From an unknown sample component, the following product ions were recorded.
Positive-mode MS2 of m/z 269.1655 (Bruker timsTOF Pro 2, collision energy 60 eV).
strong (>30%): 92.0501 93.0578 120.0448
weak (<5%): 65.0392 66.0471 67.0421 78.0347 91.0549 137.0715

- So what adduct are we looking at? [M+H]+
- Formula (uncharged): C17H20N2O
- Output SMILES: CC(C)(Cc1ccccc1)NC(=O)Cc1cccnc1
